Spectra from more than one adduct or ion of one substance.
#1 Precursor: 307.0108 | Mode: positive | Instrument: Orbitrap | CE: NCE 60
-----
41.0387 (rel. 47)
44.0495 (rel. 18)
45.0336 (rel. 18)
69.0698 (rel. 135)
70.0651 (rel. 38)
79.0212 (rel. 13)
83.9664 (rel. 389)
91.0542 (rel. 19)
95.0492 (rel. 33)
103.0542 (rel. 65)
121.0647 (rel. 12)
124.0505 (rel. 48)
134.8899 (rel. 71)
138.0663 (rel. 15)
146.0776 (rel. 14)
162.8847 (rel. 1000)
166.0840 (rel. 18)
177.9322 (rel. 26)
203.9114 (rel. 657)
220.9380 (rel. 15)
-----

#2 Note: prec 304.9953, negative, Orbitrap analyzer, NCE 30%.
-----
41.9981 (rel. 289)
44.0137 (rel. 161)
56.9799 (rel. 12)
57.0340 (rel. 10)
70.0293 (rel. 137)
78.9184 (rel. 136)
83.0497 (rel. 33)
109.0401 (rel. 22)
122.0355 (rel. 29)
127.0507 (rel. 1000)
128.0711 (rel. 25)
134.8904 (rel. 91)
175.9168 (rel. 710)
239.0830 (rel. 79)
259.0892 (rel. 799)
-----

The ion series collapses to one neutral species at 306.0035 from 307.0108 as [M+H]+; 306.0026 from 304.9953 as [M-H]-.
1. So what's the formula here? C10H15BrN2O2S
2. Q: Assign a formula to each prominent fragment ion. from the [M-H]- precursor, 175.9168 C4H3BrNS-; 78.9184 Br-; 70.0293 C3H4NO-; 44.0137 CH2NO-; 41.9981 CNO-
3. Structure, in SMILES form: Cc1nsc(Br)c1C(=O)NC(C)CC(C)O
